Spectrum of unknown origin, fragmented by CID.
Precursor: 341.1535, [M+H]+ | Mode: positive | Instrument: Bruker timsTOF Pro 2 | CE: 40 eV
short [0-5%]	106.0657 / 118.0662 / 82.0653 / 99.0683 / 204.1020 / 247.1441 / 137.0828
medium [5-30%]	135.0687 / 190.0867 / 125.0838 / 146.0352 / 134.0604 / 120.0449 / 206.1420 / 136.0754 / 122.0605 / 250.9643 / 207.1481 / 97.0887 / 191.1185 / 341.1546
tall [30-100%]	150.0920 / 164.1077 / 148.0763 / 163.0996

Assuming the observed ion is [M+H]+, M is 341.1535 - 1.0073 = 340.1462 Da.
58 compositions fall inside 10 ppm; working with C16H24N2O4S (+1.6 ppm; RDBE 6).
What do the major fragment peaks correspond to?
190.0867 C11H12NO2+, loss of C5H13NO2S
164.1077 C10H14NO+, loss of C6H11NO3S
163.0996 C10H13NO+, loss of C6H12NO3S
150.0920 C9H12NO+, loss of C7H13NO3S
148.0763 C9H10NO+, loss of C7H15NO3S
135.0687 C8H9NO+, loss of C8H16NO3S
134.0604 C8H8NO+, loss of C8H17NO3S
125.0838 C7H11NO+, loss of C9H14NO3S
120.0449 C7H6NO+, loss of C9H19NO3S
We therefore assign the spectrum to CCOc1ccccc1N1CCN(C(=O)C(C)S(C)(=O)=O)CC1, a compound of formula C16H24N2O4S.
